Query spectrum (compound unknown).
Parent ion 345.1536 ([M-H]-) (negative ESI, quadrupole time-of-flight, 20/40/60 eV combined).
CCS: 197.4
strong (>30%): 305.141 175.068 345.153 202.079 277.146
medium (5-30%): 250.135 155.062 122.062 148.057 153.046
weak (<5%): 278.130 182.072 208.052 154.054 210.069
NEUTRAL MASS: 346.1605
FORMULA: C18H20F2N4O
SMILES: C1CC2CC2(NC(=O)Nc2cnn(-c3ccccc3C)c2C(F)F)C1
